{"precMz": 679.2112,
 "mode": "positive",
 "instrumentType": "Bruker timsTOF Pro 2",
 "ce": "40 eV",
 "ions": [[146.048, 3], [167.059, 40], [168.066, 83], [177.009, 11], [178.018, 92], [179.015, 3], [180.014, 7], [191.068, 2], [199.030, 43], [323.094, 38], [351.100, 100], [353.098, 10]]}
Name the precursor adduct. [2M+Na]+
Formula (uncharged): C15H16N6OS
MS2 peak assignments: 351.100 C15H16N6NaOS+, 177.009 C6H6N2NaOS+
RDBE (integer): 11
Please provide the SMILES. Cc1ccc(C)c(-n2nnnc2SCc2nnc(C3CC3)o2)c1
